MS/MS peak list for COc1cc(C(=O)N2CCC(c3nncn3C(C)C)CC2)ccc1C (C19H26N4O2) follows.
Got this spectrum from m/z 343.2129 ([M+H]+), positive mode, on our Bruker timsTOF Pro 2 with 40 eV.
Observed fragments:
big peaks (> 30 %)	149.061 [C9H9O2+]
mid-size peaks (5–30 %)	91.055 [C7H7+]	121.066 [C8H9O+]
small peaks (≤ 5 %)	77.040 [C6H5+]
